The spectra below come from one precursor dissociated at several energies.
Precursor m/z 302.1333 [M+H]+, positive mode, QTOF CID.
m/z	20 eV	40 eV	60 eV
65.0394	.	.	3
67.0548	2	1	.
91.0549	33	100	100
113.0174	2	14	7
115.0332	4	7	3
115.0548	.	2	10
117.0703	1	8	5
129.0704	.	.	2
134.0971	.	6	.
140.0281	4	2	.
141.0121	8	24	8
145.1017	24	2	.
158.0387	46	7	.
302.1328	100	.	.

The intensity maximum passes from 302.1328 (C16H20N3OS+) at low energy to 91.0549 (C7H7+) at high energy.
Fragments	158.0387 C5H8N3OS+, 145.1017 C11H13+, 141.0121 C5H5N2OS+, 113.0174 C4H5N2S+, 91.0549 C7H7+
Formula	C16H19N3OS
Smiles	c1cccc(C2(CNC(=O)Cc3nnc(C)s3)CCC2)c1
